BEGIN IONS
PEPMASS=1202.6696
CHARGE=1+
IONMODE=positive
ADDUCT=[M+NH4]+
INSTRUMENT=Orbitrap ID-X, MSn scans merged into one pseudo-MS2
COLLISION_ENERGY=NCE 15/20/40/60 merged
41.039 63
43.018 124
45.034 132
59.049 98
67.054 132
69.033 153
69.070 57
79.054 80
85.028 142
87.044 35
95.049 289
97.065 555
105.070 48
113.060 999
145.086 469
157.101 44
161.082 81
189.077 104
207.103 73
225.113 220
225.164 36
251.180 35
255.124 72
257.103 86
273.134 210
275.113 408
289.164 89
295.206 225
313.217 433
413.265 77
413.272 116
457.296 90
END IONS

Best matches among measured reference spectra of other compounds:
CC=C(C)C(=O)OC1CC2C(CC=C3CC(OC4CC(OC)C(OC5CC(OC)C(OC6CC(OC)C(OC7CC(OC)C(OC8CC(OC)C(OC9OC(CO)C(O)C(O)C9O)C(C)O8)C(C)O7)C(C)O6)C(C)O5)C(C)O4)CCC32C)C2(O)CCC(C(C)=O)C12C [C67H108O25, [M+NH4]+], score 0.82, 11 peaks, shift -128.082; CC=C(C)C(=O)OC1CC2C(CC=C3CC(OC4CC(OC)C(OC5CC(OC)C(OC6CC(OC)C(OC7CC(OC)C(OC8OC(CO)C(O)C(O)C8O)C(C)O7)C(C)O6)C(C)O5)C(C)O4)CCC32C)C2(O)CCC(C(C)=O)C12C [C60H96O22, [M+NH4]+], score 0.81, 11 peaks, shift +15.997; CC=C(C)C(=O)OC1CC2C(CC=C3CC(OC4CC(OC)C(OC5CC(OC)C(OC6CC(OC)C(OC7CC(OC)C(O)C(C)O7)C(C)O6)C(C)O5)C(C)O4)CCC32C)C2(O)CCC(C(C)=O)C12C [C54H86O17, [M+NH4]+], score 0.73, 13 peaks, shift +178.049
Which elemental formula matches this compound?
C60H96O23
Natural-product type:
Terpenoids; Steroids; Pregnane steroids
Annotated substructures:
ester; ketone; alcohol; methoxy; glycoside; steroid-type tetracycle
SMILES:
CC=C(C)C(=O)OC1CC2C(CC=C3CC(OC4CC(OC)C(OC5CC(OC)C(OC6OC(C)C(OC7CC(OC)C(OC8OC(CO)C(O)C(O)C8O)C(C)O7)C(OC)C6O)C(C)O5)C(C)O4)CCC32C)C2(O)CCC(C(C)=O)C12C
What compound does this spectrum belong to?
Hoodigoside G
Known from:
Hoodia gordonii
